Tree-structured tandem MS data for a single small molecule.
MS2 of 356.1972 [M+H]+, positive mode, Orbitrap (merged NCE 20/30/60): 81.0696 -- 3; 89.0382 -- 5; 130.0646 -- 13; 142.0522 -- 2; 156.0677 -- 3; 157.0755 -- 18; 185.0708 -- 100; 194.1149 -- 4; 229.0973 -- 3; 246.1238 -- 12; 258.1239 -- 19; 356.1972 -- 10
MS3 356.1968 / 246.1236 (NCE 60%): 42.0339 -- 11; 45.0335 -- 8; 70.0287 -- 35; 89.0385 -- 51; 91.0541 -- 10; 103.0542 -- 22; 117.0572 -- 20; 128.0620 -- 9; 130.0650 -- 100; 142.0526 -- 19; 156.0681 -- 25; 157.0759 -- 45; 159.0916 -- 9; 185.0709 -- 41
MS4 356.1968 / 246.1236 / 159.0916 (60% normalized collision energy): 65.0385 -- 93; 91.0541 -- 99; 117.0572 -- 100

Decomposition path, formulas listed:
C20H26N3O3+, minus C7H10O gives C13H16N3O2+, minus C3H5NO2 gives C10H11N2+
Elemental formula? C20H25N3O3. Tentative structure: Cc1cc(C(=O)N2CCOC3(CCOCC3)CC2)ccc1-n1cccn1.
